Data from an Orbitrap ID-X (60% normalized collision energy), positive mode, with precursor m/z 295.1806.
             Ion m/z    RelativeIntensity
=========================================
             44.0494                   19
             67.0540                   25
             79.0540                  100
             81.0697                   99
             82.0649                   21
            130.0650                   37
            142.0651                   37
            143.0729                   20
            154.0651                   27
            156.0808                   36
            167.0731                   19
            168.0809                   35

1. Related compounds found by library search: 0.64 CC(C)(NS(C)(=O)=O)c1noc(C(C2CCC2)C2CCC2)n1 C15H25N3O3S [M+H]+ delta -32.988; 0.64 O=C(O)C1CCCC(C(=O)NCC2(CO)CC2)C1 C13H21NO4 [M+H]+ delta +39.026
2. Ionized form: [M+H]+
3. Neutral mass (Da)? 294.1732
4. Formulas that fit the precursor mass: C19H22N2O (+0.4 ppm), C9H20F2N8O (+1.7 ppm), C11H26N4O3S (+2.6 ppm); 6 CHNOPSFCl formulas within 5 ppm
5. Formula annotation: C19H22N2O
6. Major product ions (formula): 156.0808 C11H10N+; 142.0651 C10H8N+; 130.0650 C9H8N+; 81.0697 C6H9+; 79.0540 C6H7+
7. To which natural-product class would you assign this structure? Alkaloids > Tryptophan alkaloids
8. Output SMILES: C=CC1CN2CCC1CC2C(O)c1ccnc2ccccc12
